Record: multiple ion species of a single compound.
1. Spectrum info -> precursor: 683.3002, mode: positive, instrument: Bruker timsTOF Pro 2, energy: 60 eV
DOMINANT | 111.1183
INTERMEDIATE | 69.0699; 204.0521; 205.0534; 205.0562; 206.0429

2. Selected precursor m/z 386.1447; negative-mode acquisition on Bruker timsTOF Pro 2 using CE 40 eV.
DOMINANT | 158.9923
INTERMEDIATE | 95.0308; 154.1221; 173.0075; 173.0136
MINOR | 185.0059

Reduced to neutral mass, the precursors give 341.1465 from 683.3002 as [2M+H]+, 341.1465 from 386.1447 as [M+HCOO]-.
Q: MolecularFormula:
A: C17H24FNO3S
Q: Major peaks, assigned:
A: from the [2M+H]+ precursor, 111.1183 C8H15+; 69.0699 C5H9+
Q: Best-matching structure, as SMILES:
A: CC1(C)CCC(C(=O)NCCS(=O)(=O)c2ccc(F)cc2)CC1
